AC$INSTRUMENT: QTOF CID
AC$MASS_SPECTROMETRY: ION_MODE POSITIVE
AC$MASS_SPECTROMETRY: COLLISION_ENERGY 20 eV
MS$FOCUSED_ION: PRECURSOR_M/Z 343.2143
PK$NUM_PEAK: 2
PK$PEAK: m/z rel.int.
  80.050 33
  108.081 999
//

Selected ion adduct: [M+H]+. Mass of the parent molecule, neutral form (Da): 342.2056. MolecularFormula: C19H26N4O2. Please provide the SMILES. CCn1ccc(CN(C)CC(=O)Nc2ccc(C(=O)N(C)C)cc2)c1. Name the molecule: 4-(2-{[(1-ethyl-1H-pyrrol-3-yl)methyl](methyl)amino}acetamido)-N,N-dimethylbenzamide.
